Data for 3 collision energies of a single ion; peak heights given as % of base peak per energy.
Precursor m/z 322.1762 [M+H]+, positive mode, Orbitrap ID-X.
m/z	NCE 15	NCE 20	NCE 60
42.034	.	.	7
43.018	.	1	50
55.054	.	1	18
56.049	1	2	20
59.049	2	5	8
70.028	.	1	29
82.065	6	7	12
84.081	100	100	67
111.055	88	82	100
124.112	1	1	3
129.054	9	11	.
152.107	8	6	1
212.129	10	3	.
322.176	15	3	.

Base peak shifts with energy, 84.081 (C5H10N+) first, then 111.055 (C5H7N2O+) at the top of the ramp.
fragments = 212.129 C11H18NO3+; 129.054 C6H9O3+; 111.055 C5H7N2O+; 84.081 C5H10N+; 82.065 C5H8N+; 70.028 C3H4NO+; 56.049 C3H6N+; 55.054 C4H7+
formula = C16H23N3O4
smiles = CC(=O)OC(C)(C)C(=O)N1CCC(Oc2ccnc(C)n2)CC1
